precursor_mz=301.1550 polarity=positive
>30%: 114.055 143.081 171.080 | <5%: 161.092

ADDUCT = [M+H]+
FORMULA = C17H20N2O3
SMILES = c1ccc2ccc(OC)c(CNC(=O)N3CCOCC3)c2c1
INSTRUMENT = Orbitrap ID-X
COLLISION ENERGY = NCE 20%
